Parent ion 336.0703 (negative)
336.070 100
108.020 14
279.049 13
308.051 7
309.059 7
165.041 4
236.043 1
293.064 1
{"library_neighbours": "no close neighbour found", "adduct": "[M-H]-", "formula": "C14H10F3N5O2", "groups": "benzene ring; pyrimidine; trifluoromethyl", "smiles": "Cn1nc(-c2ccc(C(F)(F)F)cc2)nc2c(=O)n(C)c(=O)nc1-2", "name": "Walrycin B", "instrument": "Orbitrap ID-X", "collision_energy": "20% (normalized)"}
